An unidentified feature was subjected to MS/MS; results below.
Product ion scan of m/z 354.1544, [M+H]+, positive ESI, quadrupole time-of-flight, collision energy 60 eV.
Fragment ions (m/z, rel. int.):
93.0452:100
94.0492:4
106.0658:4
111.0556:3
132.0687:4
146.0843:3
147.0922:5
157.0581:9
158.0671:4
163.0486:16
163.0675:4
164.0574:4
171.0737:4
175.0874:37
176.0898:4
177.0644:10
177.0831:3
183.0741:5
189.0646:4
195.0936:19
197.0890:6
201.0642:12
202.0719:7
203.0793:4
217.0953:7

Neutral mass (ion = [M+H]+): 354.1544 - 1.0073 = 353.1471 Da.
formula_candidates=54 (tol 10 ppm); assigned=C16H18F3N5O; error=+2.2 ppm; rdbe=9
Reading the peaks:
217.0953 C10H12F3N2+, loss of C6H7N3O
201.0642 C9H8F3N2+, loss of C7H11N3O
197.0890 C10H11F2N2+, loss of C6H8FN3O
177.0644 C7H8F3N2+, loss of C9H11N3O
175.0874 C10H11N2O+, loss of C6H8F3N3
163.0486 C6H6F3N2+, loss of C10H13N3O
93.0452 C5H5N2+, loss of C11H14F3N3O
Identified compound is 2-methyl-5-{3-[1-methyl-4-(trifluoromethyl)-1H-imidazol-2-yl]piperidine-1-carbonyl}pyrazine; C16H18F3N5O; Cc1cnc(C(=O)N2CCCC(c3nc(C(F)(F)F)cn3C)C2)cn1
